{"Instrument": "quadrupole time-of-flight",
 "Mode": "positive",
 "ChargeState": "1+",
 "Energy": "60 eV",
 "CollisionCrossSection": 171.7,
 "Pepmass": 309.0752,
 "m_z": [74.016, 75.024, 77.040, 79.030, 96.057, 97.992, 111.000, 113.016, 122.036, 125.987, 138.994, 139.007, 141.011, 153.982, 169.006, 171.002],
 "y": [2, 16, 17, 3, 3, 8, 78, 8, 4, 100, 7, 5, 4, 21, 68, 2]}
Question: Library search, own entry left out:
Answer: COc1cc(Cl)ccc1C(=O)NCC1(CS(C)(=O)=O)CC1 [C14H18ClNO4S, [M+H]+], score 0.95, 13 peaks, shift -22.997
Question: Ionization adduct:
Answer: [M+H]+
Question: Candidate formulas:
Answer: C13H13ClN4O3 (+1.0 ppm), C8H18F2N2O4S2 (+1.0 ppm), C13H12F4O4 (+2.4 ppm), C13H21ClO2S2 (+2.5 ppm); 78 CHNOPSFCl formulas within 10 ppm
Question: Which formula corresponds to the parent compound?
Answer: C13H13ClN4O3
Question: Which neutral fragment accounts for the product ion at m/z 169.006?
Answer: C5H8N4O
Question: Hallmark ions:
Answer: 77.040 = phenyl
Question: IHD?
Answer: 9
Question: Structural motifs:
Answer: amide, methoxy, benzene ring, pyrazole, aryl chloride
Question: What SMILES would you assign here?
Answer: c1cn(CC(N)=O)nc1NC(=O)c1ccc(Cl)cc1OC
